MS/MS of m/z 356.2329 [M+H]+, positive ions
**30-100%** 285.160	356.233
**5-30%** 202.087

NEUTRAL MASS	355.2260
CANDIDATE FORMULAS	C13H33N5O4S (+0.8 ppm), C21H29N3O2 (-1.0 ppm), C14H26FN9O (+3.3 ppm); 14 CHNOPSFCl formulas within 5 ppm
FORMULA	C21H29N3O2
FRAGMENTS	285.160 C17H21N2O2+, 202.087 C12H12NO2+
GROUPS	amide, methoxy, tertiary amine, benzene ring, indole, pyrrolidine
SMILES	COCCn1cc(C(=O)N2CCCC2CN2CCCC2)c2ccccc21
INSTRUMENT	Orbitrap ID-X
COLLISION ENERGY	20% (normalized)
